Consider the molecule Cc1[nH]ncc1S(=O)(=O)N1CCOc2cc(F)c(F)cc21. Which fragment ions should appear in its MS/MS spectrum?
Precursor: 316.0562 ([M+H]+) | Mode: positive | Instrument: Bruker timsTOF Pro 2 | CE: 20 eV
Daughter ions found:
LARGE [> 30 %]: 147.0230 316.0569
MEDIUM [5–30 %]: 170.0418 171.0494
SMALL [≤ 5 %]: 82.0534 83.0612
CCS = 168.2
